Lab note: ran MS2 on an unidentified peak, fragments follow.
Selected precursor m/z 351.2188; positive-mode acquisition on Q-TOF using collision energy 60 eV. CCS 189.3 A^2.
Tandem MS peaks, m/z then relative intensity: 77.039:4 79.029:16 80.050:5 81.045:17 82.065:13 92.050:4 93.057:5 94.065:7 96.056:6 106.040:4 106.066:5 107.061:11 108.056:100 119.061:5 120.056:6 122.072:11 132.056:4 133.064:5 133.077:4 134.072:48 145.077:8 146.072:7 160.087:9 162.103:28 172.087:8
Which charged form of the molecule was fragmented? [M+H]+. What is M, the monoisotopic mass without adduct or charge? 350.2107. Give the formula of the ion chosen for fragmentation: C21H27N4O+. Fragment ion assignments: 162.103 C9H12N3+; 134.072 C7H8N3+; 122.072 C6H8N3+; 108.056 C5H6N3+; 107.061 C6H7N2+; 82.065 C5H8N+; 81.045 C4H5N2+; 79.029 C4H3N2+. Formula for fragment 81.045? C4H5N2+. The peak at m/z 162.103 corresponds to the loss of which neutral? C12H15NO. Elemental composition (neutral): C21H26N4O. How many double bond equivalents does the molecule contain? 11. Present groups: amide, aniline nitrogen, benzene ring, piperidine. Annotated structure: O=C(C1CCN(c2cnccn2)CC1)N(CC1CCC1)c1ccccc1.
